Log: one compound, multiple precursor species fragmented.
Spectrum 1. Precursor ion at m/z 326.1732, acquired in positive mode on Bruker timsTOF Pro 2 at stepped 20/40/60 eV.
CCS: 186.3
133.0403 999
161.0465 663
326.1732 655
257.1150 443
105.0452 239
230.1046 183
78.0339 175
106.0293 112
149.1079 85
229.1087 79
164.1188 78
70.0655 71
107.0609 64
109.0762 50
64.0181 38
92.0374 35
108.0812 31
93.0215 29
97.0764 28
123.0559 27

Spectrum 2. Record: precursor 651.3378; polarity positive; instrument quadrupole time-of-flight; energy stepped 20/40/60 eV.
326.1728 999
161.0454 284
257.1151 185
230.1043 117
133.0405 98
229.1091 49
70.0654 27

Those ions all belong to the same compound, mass 325.1659 from 326.1732 as [M+H]+, 325.1653 from 651.3378 as [2M+H]+.
Identify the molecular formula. C16H19N7O. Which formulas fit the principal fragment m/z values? from the [M+H]+ precursor, 230.1046 C11H12N5O+; 161.0465 C7H5N4O+; 133.0403 C7H5N2O+; 105.0452 C6H5N2+; 78.0339 C5H4N+. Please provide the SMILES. Cc1n[nH]c(C)c1C1CCCN1C(=O)c1cnc2c(c1)nnn2C.
